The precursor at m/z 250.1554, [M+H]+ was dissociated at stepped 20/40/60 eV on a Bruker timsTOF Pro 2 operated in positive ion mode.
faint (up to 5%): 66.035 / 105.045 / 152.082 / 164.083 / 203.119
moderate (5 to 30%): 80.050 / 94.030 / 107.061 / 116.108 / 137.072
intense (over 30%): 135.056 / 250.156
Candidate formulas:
C13H19N3O2 (+1.6 ppm), C10H20FN3O3 (-3.0 ppm), C8H20ClN7 (+5.0 ppm), C11H24NO3P (-5.0 ppm), C12H24ClNO2 (-5.8 ppm)
Formula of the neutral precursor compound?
C13H19N3O2
Main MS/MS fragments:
135.056 C7H7N2O+; 116.108 C6H14NO+; 107.061 C6H7N2+
Proposed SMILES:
Cc1ncc(C(=O)N2CC(C(C)(C)O)C2)c(C)n1
Give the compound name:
2-[1-(2,4-dimethylpyrimidine-5-carbonyl)azetidin-3-yl]propan-2-ol
